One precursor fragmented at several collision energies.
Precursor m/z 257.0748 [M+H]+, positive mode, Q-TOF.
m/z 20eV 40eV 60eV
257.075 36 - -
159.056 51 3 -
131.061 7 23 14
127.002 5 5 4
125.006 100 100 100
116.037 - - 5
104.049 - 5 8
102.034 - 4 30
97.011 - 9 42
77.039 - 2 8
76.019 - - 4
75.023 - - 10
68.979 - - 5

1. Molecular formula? C14H12N2OS
2. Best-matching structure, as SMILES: CN(C(=O)c1ccc(C)s1)c1cccc(C#N)c1
